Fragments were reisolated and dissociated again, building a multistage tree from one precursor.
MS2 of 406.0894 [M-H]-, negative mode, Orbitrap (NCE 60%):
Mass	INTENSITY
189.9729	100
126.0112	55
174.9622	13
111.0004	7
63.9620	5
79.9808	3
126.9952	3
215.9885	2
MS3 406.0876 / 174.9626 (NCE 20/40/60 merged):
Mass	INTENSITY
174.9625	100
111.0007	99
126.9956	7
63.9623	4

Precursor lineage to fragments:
C20H21ClNO4S-, minus C14H17NO2 gives C6H4ClO2S-
What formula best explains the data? C20H22ClNO4S. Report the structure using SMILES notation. Cc1ccc2c(c1CCC(=O)O)CCC(NS(=O)(=O)c1ccc(Cl)cc1)C2. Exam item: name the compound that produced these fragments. terutroban.
